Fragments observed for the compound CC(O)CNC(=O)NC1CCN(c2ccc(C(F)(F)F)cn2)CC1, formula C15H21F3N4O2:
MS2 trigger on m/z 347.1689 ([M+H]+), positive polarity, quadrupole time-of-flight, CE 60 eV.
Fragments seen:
131.061	39
146.022	452	C6H3F3N+
148.037	82	C6H5F3N+
175.049	999	C7H6F3N2+
187.048	51	C8H6F3N2+
200.057	40
201.064	316	C9H8F3N2+
229.096	54	C11H12F3N2+
Collision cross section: 178.7
